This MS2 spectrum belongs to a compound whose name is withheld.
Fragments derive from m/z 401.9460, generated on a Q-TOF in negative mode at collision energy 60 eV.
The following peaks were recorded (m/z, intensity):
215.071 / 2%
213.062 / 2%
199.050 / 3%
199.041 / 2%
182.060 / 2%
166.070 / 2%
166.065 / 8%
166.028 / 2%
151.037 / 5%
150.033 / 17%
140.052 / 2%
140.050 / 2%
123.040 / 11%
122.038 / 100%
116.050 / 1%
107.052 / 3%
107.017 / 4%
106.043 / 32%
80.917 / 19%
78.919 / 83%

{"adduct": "[M-H]-", "precursor_ion": "C14H10BrFNO5S-", "diagnostic_ions": "78.919 = bromide", "formula": "C14H11BrFNO5S", "rdbe": "9", "smiles": "Cc1cc(C(=O)O)c(O)c(S(=O)(=O)Nc2ccc(F)cc2Br)c1"}
